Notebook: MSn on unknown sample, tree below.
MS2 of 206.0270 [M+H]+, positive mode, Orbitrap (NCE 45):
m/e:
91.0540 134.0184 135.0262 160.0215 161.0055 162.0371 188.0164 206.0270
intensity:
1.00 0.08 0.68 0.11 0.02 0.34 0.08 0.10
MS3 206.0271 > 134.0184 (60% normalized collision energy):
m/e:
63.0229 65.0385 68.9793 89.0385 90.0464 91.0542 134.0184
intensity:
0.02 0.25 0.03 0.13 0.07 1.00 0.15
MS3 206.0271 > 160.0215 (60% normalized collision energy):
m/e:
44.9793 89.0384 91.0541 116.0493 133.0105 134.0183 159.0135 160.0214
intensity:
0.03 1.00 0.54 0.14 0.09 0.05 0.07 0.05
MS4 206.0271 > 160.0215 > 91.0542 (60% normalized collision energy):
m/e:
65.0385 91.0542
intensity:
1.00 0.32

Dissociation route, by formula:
C10H8NO2S+ -(CH2O2)-> C9H6NS+
State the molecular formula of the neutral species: C10H7NO2S. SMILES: O=C(O)c1ccc(-c2cscn2)cc1.
